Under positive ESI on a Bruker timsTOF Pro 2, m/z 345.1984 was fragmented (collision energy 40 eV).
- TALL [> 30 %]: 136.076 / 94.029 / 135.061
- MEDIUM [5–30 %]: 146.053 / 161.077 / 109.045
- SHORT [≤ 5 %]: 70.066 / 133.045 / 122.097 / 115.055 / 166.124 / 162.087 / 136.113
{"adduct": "[M+H]+", "candidate_formulas": "C20H25FN2O2 (+3.2 ppm), C14H27F3N2O4 (-3.4 ppm), C15H23F3N6 (-7.3 ppm), C25H25F (-8.4 ppm); 39 CHNOPSFCl formulas within 10 ppm", "formula": "C20H25FN2O2", "precursor_ion": "C20H26FN2O2+", "fragments": "136.076 C8H10NO+, 135.061 C9H8F+, 94.029 C5H4NO+", "smiles": "CC(C)n1cccc1C(=O)N(C)C1CCOC(c2ccc(F)cc2)C1"}
